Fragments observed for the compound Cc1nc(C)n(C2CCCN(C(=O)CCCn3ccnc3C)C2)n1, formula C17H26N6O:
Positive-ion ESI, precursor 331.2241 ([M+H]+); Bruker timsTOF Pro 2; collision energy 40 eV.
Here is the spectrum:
moz: [84.0812, 98.0605, 110.0606, 124.0762, 152.1078, 249.1713]
ab: [4, 4, 8, 3, 100, 48]
ion: ["C5H10N+", "C5H8NO+", "C6H8NO+", "C7H10NO+", "C9H14NO+", "C13H21N4O+"]
